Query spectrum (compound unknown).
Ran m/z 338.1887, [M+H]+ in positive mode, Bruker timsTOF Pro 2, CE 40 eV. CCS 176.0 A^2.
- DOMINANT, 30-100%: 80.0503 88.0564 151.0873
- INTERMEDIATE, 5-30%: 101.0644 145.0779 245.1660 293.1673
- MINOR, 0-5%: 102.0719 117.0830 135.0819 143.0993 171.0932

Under [M+H]+, neutral M equals 338.1887 - 1.0073 = 337.1814 Da.
Candidates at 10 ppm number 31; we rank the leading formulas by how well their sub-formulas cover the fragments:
C10H24FN9OS +1.7 ppm, 100%
C17H24FN3O3 +3.7 ppm, 100%
C11H25FN7O2P +6.8 ppm, 100%
C10H21F2N9O2 +8.3 ppm, 100%
Fragment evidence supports C17H24FN3O3 and C10H21F2N9O2 equally; accepted formula C17H24FN3O3 at +3.7 ppm with RDBE 7.
Peak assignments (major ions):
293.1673 C16H22FN2O2+, loss of formamide (or NH3 + CO) (CH3NO)
171.0932 C8H12FN2O+, loss of C9H13NO2
145.0779 C6H10FN2O+, loss of C11H15NO2
143.0993 C7H12FN2+, loss of C10H13NO3
102.0719 C5H9FN+, loss of C12H16N2O3
101.0644 C5H8FN+, loss of C12H17N2O3
88.0564 C4H7FN+, loss of C13H18N2O3
Name: (2S,4R)-1-({[2-(2,6-dimethylphenoxy)ethyl]carbamoyl}methyl)-4-fluoropyrrolidine-2-carboxamide; Formula: C17H24FN3O3; SMILES: Cc1cccc(C)c1OCCNC(=O)CN1CC(F)CC1C(N)=O
